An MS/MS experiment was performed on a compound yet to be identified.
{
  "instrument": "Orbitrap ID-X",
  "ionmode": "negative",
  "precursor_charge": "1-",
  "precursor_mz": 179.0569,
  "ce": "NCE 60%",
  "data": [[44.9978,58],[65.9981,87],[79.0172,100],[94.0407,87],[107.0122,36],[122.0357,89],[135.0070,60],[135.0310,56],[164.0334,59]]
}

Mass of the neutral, [M-H]- basis: 179.0569 + 1.0073 = 180.0642 Da
With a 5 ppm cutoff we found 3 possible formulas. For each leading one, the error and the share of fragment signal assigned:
C7H16OS2 -0.4 ppm, 9%
C7H8N4O2 -3.0 ppm, 100%
C6H12O6 +4.4 ppm, 9%
With C7H8N4O2, the peak at m/z 135.0070 becomes C5HN3O2-; with C6H12O6 it stays unassigned.
Looks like C7H8N4O2 is the answer: fragments fit, -3.0 ppm, RDBE 6.
Peak-by-peak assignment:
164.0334 C6H4N4O2-, loss of a methyl radical (CH3)
135.0310 C5H3N4O-, loss of C2H4O
135.0070 C5HN3O2-, loss of C2H6N
What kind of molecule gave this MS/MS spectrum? Organoheterocyclic compounds > Imidazopyrimidines > Purines and purine derivatives
Best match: theophylline (C7H8N4O2), SMILES Cn1c(=O)c2[nH]cnc2n(C)c1=O
